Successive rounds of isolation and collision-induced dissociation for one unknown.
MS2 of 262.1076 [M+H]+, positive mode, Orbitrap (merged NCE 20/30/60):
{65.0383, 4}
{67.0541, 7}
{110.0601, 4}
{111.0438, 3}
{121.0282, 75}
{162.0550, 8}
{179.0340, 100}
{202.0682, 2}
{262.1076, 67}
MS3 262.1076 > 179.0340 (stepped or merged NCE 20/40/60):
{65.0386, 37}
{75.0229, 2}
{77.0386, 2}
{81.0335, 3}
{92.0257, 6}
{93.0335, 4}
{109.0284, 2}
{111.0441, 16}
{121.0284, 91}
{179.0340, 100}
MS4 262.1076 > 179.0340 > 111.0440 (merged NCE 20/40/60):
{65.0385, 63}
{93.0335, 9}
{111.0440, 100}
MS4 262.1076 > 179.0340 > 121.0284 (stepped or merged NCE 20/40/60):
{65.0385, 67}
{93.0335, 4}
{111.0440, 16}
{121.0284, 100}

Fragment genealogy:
C14H16NO4+ -(C5H9N)-> C9H7O4+ -(C2H2O2)-> C7H5O2+
Which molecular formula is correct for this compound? C14H15NO4. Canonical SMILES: O=C(O)COc1ccc(C(=O)N2CC=CCC2)cc1.
